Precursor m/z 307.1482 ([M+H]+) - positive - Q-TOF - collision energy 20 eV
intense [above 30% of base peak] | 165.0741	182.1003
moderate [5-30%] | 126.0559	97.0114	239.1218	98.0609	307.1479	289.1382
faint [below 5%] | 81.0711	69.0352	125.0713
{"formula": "C16H22N2O2S", "groups": "amide, thiophene", "smiles": "O=C(CNC(=O)C1CC1)NCC1(c2cccs2)CCCC1"}
